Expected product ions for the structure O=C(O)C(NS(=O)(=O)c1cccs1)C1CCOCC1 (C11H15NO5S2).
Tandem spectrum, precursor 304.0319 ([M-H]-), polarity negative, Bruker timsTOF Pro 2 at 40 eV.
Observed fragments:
{77.9663, 9.9}(NO2S-) {82.9967, 100.0}(C4H3S-) {146.9582, 23.1}(C4H3O2S2-) {161.9692, 54.9}(C4H4NO2S2-)
